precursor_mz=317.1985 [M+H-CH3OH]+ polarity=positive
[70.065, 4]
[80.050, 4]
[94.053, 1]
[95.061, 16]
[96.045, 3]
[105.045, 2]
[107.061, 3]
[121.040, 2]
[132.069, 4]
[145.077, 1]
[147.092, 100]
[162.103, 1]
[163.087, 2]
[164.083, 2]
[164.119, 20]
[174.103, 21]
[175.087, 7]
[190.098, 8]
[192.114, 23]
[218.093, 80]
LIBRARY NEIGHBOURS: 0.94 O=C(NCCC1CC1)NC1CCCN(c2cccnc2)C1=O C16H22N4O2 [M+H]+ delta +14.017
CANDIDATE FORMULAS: C18H28N4O3 (+3.7 ppm), C15H32N4O3S (-6.0 ppm), C13H26F2N8O (-6.7 ppm), C18H31ClF2N2 (+8.8 ppm), C10H27F3N8O2 (-10.0 ppm); 21 CHNOPSFCl formulas within 10 ppm
FORMULA: C18H28N4O3
FRAGMENTS: 192.114 C10H14N3O+, 174.103 C10H12N3+, 164.119 C9H14N3+, 147.092 C9H11N2+, 95.061 C5H7N2+
DIAGNOSTIC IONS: 70.065 = pyrrolinium (proline/pyrrolidine immonium)
GROUPS: amide, alcohol, methoxy, tertiary amine, pyridine, piperazine, pyrrolidine
SMILES: COC1CC(CO)N(CCC(=O)N2CCN(c3ccccn3)CC2)C1
NAME: 3-[(2S,4R)-2-(hydroxymethyl)-4-methoxypyrrolidin-1-yl]-1-[4-(pyridin-2-yl)piperazin-1-yl]propan-1-one
INSTRUMENT: Bruker timsTOF Pro 2
COLLISION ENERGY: 40 eV
CCS: 181.9
